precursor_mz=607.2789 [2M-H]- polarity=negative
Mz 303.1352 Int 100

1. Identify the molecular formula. C16H20N2O4
2. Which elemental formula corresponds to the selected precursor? C32H39N4O8-
3. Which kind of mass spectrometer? Bruker timsTOF Pro 2
4. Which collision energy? 20 eV
5. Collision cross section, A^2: 240.2
